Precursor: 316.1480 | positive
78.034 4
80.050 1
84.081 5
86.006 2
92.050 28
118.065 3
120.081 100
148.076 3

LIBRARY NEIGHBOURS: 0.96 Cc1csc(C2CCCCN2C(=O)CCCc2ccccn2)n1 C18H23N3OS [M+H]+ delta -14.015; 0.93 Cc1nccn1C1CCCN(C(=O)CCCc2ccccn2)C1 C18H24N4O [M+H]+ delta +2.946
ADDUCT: [M+H]+
FORMULA: C17H21N3OS
FRAGMENTS: 120.081 C8H10N+; 92.050 C6H6N+; 84.081 C5H10N+
DIAGNOSTIC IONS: 84.081 = tetrahydropyridinium (piperidine type)
SMILES: O=C(CCCc1ccccn1)N1CCCCC1c1nccs1
INSTRUMENT: Bruker timsTOF Pro 2
COLLISION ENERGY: 60 eV
CCS: 172.6
